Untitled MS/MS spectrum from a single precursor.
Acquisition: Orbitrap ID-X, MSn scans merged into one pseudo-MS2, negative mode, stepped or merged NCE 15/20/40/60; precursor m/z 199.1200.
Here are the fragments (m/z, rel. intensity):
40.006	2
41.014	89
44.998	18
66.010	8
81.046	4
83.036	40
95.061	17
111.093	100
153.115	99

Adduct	[M+HCOO]-
Fragments	153.115 C7H13N4-, 111.093 C6H11N2-, 95.061 C5H7N2-, 83.036 C2H3N4-, 81.046 C4H5N2-, 66.010 C2N3-, 41.014 CHN2-
Formula	C7H14N4
Rdbe	3
Smiles	CCC(C)(C)N=C(N)NC#N
Name	Guancydine
